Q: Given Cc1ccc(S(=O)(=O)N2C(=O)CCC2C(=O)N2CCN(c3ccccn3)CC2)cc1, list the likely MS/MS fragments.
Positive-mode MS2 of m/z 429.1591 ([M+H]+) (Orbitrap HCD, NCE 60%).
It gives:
# peak_mz	relative abundance
65.0387	0.10
91.0544	0.99
95.0606	0.18
107.0607	0.17
109.0651	0.61
119.0608	1.00
121.0764	0.15
155.0166	0.24
164.1184	0.05
190.0979	0.05
193.0152	0.04
